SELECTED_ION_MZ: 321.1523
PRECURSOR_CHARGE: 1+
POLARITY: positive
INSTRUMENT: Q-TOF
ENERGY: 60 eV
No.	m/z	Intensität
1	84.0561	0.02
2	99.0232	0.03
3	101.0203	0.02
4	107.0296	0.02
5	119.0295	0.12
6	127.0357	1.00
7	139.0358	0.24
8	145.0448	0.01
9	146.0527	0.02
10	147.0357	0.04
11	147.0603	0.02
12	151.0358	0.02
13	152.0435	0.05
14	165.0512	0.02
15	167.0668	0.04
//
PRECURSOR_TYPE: [M+H]+. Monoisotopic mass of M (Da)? 320.1449. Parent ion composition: C16H19F2N4O+. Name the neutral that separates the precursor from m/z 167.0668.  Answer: C6H10N4O. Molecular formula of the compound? C16H18F2N4O. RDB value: 9. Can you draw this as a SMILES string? CN(Cc1ncnn1C)C(=O)C1(c2ccc(F)cc2F)CCC1. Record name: 1-(2,4-difluorophenyl)-N-methyl-N-[(1-methyl-1H-1,2,4-triazol-5-yl)methyl]cyclobutane-1-carboxamide.
